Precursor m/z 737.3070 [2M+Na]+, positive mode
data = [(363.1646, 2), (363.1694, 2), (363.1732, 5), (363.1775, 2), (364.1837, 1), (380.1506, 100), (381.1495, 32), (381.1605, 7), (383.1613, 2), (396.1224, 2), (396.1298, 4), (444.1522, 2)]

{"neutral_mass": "357.1601", "formula": "C18H20FN5O2", "instrument": "Bruker timsTOF Pro 2", "collision_energy": "20/40/60 eV combined", "ccs": "266.5"}
